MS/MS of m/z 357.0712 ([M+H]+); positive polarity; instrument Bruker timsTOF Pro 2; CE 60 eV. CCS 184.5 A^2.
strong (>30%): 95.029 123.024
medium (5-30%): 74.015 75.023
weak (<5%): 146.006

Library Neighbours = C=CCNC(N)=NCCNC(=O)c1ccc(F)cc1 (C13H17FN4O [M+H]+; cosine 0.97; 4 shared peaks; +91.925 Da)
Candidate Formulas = C18H13FN2O3S (+2.3 ppm), C21H12N2O2S (+5.5 ppm), C20H14ClFO3 (+6.7 ppm), C11H15F6O4P (+7.6 ppm); 146 CHNOPSFCl formulas within 10 ppm
Formula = C18H13FN2O3S
Precursor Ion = C18H14FN2O3S+
Rdbe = 13
Smiles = O=C(Nc1nc(-c2ccc3c(c2)OCCO3)cs1)c1ccc(F)cc1
